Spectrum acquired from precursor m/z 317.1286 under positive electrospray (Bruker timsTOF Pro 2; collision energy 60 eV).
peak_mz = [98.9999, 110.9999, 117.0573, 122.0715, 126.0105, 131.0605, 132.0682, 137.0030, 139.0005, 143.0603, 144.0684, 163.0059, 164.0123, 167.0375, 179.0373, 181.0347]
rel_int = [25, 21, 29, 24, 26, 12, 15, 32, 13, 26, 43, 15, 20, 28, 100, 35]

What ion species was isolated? [M+H]+
Monoisotopic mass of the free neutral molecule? 316.1203
Annotate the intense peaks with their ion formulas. 179.0373 C9H8ClN2+, 167.0375 C8H8ClN2+, 144.0684 C9H8N2+
Any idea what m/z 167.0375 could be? C8H8ClN2+
Elemental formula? C15H17ClN6
Inferred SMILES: Cn1c(CNC2CCc3ncnn3C2)nc2cc(Cl)ccc21
